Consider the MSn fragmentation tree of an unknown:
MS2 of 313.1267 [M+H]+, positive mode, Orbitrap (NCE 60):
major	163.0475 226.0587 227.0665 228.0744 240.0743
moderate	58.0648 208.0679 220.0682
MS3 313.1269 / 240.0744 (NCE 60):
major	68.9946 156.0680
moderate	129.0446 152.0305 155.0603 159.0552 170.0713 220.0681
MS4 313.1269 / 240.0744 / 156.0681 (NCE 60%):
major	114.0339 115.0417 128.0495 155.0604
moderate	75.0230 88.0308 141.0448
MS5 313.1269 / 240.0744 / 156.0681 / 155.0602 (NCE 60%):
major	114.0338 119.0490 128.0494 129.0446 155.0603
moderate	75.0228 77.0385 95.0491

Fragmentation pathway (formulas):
C14H16F3N4O+, minus C3H7NO gives C11H9F3N3+, minus CHF3N gives C10H8N2+, minus H gives C10H7N2+
formula	C14H15F3N4O
smiles	CCNC(=O)CN(C)c1nc(C(F)(F)F)nc2ccccc12
